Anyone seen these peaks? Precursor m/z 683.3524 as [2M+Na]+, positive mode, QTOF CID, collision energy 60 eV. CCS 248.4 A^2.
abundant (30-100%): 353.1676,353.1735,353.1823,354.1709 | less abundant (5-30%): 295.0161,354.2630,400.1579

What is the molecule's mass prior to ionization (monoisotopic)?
330.1804
What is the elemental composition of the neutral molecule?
C16H22N6O2
